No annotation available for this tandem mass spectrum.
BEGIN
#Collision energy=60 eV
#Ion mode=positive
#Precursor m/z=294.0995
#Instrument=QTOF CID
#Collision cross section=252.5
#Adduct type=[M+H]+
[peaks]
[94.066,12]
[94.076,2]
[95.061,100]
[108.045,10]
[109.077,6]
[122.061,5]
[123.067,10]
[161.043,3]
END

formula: C14H16ClN3O2
smiles: Clc1ccc(NC(=O)CCc2cnn(C)c2)cc1OC
